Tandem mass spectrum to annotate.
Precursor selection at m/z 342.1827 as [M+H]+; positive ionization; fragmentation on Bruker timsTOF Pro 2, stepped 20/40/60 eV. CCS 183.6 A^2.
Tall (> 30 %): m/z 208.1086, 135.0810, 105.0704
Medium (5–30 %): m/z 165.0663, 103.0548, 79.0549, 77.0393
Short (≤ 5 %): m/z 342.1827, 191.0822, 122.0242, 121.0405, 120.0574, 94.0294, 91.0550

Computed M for [M+H]+: 342.1827 - 1.0073 = 341.1754
Of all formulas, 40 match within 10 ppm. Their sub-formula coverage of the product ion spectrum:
C16H24FN3O4 +1.0 ppm, 100%
C19H23N3O3 +4.3 ppm, 100%
C16H27N3O3S -5.5 ppm, 100%
Parsimony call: C19H23N3O3 (+4.3 ppm, RDBE 10) beats C16H24FN3O4, which covers the fragments equally but needs more heteroatom kinds.
Interpretation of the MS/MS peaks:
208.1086 C10H14N3O2+, loss of C9H10O
165.0663 C8H9N2O2+, loss of C11H15NO
135.0810 C9H11O+, loss of C10H13N3O2
105.0704 C8H9+, loss of C11H15N3O3
103.0548 C8H7+, loss of C11H17N3O3
94.0294 C5H4NO+, loss of C14H20N2O2
79.0549 C6H7+, loss of C13H17N3O3
77.0393 C6H5+, loss of C13H19N3O3; phenyl
It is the C19H23N3O3 compound drawn as COc1ccccc1C(C)N1CCN(C(=O)c2cccc(=O)[nH]2)CC1.
The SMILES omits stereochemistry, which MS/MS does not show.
